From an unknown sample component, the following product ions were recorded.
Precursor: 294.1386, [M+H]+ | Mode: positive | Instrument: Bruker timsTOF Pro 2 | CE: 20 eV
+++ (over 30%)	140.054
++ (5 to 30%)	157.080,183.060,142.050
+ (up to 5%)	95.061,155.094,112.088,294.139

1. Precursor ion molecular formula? C13H20N5OS+
2. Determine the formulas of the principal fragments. 183.060 C8H11N2OS+, 157.080 C7H13N2S+, 140.054 C7H10NS+
3. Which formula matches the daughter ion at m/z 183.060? C8H11N2OS+
4. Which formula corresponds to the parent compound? C13H19N5OS
5. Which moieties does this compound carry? urea; pyrazole; thiazole
6. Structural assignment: CCc1nc(C(C)NC(=O)NCc2ccnn2C)cs1
